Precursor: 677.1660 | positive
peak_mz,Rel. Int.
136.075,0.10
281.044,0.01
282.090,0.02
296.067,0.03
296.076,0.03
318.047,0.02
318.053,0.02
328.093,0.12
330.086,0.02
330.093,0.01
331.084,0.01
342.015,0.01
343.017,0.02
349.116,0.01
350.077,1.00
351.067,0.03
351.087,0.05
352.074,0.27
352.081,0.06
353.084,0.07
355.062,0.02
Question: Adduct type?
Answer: [2M+Na]+
Question: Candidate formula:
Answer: C15H18ClNO5
Question: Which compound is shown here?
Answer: 1-[2-(3-chlorophenoxy)acetyl]-2-(methoxymethyl)pyrrolidine-2-carboxylic acid
Question: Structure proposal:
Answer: COCC1(C(=O)O)CCCN1C(=O)COc1cccc(Cl)c1
Question: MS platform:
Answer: Bruker timsTOF Pro 2
Question: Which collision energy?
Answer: 40 eV
Question: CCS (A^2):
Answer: 238.1
